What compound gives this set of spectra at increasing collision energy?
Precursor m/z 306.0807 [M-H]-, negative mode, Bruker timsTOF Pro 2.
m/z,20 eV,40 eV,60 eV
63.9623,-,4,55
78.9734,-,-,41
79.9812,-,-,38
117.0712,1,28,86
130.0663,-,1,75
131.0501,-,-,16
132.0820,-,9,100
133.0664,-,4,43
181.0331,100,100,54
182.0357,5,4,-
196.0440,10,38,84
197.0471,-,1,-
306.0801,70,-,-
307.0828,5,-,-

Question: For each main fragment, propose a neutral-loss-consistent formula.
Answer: 196.0440 C9H10NO2S-, 181.0331 C9H9O2S-, 117.0712 C9H9-, 79.9812 H2NO2S-, 78.9734 HNO2S-, 63.9623 O2S-
Question: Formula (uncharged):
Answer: C15H17NO4S
Question: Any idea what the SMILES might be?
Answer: C#CCCC(NS(=O)(=O)c1ccc2c(c1)CCC2)C(=O)O
Question: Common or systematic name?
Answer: (2S)-2-(2,3-dihydro-1H-indene-5-sulfonamido)hex-5-ynoic acid
